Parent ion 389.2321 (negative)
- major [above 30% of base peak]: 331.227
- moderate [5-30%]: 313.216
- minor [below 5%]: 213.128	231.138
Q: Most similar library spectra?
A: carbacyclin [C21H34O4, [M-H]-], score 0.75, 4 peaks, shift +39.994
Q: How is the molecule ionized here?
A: [M-H]-
Q: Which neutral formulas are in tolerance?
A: C18H34F4O4 (+0.1 ppm), C21H36F2O2S (-2.6 ppm), C11H32ClFN10O2 (+2.9 ppm), C23H34O5 (-3.2 ppm); 20 CHNOPSFCl formulas within 5 ppm
Q: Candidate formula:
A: C23H34O5
Q: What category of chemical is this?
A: Phenoxyacetic acid derivatives
Q: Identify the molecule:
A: Treprostinil
Q: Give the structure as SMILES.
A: CCCCCC(O)CCC1C(O)CC2Cc3c(cccc3OCC(=O)O)CC21
Q: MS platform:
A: Orbitrap ID-X
Q: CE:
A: NCE 45
